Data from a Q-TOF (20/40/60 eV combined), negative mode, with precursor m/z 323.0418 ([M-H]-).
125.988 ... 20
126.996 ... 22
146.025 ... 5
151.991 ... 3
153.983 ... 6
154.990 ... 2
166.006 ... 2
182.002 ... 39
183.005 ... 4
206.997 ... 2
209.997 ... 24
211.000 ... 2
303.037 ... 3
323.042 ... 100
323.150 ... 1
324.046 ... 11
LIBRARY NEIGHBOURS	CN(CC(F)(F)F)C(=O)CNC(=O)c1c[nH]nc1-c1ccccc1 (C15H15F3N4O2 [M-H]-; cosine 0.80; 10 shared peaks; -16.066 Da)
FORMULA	C12H12ClF3N2O3
SMILES	c1cc(C(=O)NCC(=O)N(C)CC(F)(F)F)cc(Cl)c1O
